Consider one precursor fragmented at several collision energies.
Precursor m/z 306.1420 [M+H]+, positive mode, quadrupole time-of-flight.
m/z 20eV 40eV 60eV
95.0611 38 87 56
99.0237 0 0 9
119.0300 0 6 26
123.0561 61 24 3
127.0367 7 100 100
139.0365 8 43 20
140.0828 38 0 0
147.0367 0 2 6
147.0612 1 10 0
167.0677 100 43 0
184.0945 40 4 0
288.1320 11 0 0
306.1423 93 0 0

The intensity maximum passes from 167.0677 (C10H9F2+) at low energy to 127.0367 (C7H5F2+) at high energy.
{"fragments": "288.1320 C16H16F2N3+; 184.0945 C10H12F2N+; 167.0677 C10H9F2+; 140.0828 C6H10N3O+; 139.0365 C8H5F2+; 127.0367 C7H5F2+; 123.0561 C6H7N2O+", "formula": "C16H17F2N3O", "name": "N-{[1-(2,4-difluorophenyl)cyclopropyl]methyl}-2-(5-methyl-1H-pyrazol-3-yl)acetamide", "smiles": "c1(F)ccc(C2(CNC(=O)Cc3cc(C)[nH]n3)CC2)c(F)c1"}
